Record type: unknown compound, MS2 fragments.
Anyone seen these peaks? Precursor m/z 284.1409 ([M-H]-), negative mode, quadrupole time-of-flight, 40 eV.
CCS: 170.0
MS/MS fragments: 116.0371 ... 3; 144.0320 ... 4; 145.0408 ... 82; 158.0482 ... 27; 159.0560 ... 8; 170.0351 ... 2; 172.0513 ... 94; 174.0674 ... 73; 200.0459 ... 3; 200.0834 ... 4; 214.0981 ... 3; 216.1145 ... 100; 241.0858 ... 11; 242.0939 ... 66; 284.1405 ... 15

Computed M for [M-H]-: 284.1409 + 1.0073 = 285.1482
Neutral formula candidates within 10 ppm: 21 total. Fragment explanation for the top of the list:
C16H19N3O2 +1.6 ppm, 100%
C14H24NO3P -4.2 ppm, 98%
C11H20ClN7 +4.6 ppm, 99%
C16H19N3O2 was retained as the molecular formula: +1.6 ppm, RDBE 9, best fragment agreement.
Taking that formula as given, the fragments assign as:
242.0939 C13H12N3O2-, loss of propene (C3H6)
241.0858 C13H11N3O2-, loss of C3H7
216.1145 C12H14N3O-, loss of C4H4O
174.0674 C9H8N3O-, loss of C7H10O
172.0513 C9H6N3O-, loss of C7H12O
158.0482 C9H6N2O-, loss of C7H12NO
145.0408 C8H5N2O-, loss of C8H13NO
Observed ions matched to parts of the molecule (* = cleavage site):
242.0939 *N(Cc1nc2ccccc2c(=O)[nH]1)C(=O)C1CC1
241.0858 *N(Cc1nc2ccccc2c(=O)[nH]1)C(=O)C1CC1
216.1145 *N(Cc1nc2ccccc2c(=O)[nH]1)C(C)C
174.0674 *N(*)Cc1nc2ccccc2c(=O)[nH]1
We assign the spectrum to N-[(4-oxo-3,4-dihydroquinazolin-2-yl)methyl]-N-(propan-2-yl)cyclopropanecarboxamide, formula C16H19N3O2, SMILES CC(C)N(Cc1nc2ccccc2c(=O)[nH]1)C(=O)C1CC1.
